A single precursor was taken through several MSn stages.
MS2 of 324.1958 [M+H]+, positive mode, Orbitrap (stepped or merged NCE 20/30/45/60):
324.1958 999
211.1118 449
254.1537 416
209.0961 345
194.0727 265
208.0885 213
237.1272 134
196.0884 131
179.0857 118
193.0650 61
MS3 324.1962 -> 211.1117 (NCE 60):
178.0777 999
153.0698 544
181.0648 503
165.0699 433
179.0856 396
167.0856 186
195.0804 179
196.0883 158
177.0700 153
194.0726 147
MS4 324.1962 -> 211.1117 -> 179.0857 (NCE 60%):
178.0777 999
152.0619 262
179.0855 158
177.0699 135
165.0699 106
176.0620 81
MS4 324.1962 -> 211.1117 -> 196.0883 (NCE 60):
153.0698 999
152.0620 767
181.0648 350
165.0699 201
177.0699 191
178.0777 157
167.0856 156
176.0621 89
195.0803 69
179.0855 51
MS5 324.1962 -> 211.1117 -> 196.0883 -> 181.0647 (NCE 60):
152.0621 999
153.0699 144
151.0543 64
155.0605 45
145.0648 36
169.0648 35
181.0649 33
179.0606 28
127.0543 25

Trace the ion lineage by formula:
C21H26NO2+ -(C6H11NO)-> C15H15O+ -(CH4O)-> C14H11+
C21H26NO2+ -(C6H11NO)-> C15H15O+ -(CH3)-> C14H12O+ -(CH3)-> C13H9O+
Top-ranked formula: C21H25NO2
Q: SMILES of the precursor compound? CCCC(=O)N1CCc2c(-c3ccc(OC)cc3)cccc2C1C
State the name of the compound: 1-[5-(4-METHOXYPHENYL)-1-METHYL-1,2,3,4-TETRAHYDROISOQUINOLIN-2-YL]BUTAN-1-ONE
